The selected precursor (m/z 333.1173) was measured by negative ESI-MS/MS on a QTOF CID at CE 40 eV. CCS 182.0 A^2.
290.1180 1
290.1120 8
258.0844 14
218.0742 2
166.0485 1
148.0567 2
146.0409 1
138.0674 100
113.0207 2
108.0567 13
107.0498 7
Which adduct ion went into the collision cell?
[M-H]-
Provide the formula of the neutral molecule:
C16H16F2N4O2
Q: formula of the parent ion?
C16H15F2N4O2-
For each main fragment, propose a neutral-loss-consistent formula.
138.0674 C6H8N3O-; 108.0567 C5H6N3-
SMILES:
COCc1cc(NC(=O)N2CCc3c(F)cc(F)cc3C2)ncn1
Compound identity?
5,7-difluoro-N-[6-(methoxymethyl)pyrimidin-4-yl]-1,2,3,4-tetrahydroisoquinoline-2-carboxamide
